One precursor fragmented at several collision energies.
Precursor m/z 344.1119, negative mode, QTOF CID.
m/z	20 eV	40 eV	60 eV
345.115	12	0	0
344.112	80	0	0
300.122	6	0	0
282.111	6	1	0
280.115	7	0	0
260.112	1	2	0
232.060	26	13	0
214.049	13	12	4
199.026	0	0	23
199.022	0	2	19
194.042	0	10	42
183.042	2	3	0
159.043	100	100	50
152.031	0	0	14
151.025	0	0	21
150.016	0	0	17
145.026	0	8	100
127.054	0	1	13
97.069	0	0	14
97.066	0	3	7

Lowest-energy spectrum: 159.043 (C8H6F3-) on top. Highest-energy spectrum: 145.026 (C7H4F3-) on top.
adduct	[M-H]-
fragments	232.060 C10H9F3NO2-; 214.049 C10H7F3NO-; 199.026 C9H4F3NO-; 159.043 C8H6F3-; 152.031 C8H4F2N-; 150.016 C8H2F2N-; 145.026 C7H4F3-
formula	C16H18F3NO4
smiles	O=C(O)CN(Cc1ccc(C(F)(F)F)cc1)C(=O)C1CCCOC1
name	2-[1-(oxan-3-yl)-N-{[4-(trifluoromethyl)phenyl]methyl}formamido]acetic acid
